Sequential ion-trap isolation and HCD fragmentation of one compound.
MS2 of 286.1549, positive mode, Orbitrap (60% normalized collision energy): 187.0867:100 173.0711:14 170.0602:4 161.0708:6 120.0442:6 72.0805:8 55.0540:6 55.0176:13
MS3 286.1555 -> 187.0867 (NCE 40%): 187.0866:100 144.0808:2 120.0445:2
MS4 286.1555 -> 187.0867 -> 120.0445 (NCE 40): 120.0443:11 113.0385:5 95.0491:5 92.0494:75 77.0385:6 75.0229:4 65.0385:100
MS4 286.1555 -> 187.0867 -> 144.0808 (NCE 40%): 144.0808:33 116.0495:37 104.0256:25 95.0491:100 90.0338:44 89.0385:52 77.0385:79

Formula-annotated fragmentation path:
C16H20N3O2+ -(C5H9NO)-> C11H11N2O+ -(CHNO)-> C10H10N+
{"adduct": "[M+H]+", "formula": "C16H19N3O2", "smiles": "CC1CC1NC(=O)CCCc1nc2ccccc2c(=O)[nH]1"}
